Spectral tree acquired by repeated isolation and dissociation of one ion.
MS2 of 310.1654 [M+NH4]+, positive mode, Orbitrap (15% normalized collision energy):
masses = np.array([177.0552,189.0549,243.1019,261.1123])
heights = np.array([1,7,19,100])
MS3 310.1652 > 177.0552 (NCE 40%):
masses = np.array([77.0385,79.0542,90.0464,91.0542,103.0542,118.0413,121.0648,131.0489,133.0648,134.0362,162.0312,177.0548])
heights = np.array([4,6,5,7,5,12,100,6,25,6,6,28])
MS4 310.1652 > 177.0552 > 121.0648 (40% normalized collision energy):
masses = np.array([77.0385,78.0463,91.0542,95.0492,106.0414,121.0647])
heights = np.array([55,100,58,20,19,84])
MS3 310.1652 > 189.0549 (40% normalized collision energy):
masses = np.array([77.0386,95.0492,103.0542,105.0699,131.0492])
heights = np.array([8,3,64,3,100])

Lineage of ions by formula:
C16H24NO5+ -(C6H15NO2)-> C10H9O3+ -(C2O2)-> C8H9O+
C16H24NO5+ -(C5H15NO2)-> C11H9O3+
Elemental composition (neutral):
C16H20O5
From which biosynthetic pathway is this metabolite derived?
Shikimates and Phenylpropanoids / Coumarins
Give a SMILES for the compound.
COc1ccc2ccc(=O)oc2c1CC(O)C(C)(C)OC
Name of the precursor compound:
8-(2-hydroxy-3-methoxy-3-methylbutyl)-7-methoxychromen-2-one
In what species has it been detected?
Murraya paniculata
